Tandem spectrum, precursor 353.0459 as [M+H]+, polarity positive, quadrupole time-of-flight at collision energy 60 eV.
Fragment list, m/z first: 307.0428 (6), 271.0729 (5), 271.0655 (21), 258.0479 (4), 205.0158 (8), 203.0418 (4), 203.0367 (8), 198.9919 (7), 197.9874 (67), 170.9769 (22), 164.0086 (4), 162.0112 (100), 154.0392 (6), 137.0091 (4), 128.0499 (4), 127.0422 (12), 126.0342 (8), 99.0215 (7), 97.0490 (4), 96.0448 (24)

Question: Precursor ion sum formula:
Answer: C16H15Cl2N2O3+
Question: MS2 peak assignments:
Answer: 307.0428 C15H13Cl2N2O+, 271.0655 C15H12ClN2O+, 170.9769 C8H5Cl2+, 99.0215 C8H3+
Question: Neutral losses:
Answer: CH2O2 (formic acid (or H2O + CO)) to 307.0428
Question: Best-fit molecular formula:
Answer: C16H14Cl2N2O3
Question: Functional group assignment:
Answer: carboxylic acid; benzene ring; pyrimidine; aryl chloride
Question: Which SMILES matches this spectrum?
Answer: Cc1nc(C=Cc2c(Cl)cccc2Cl)[nH]c(=O)c1CCC(=O)O
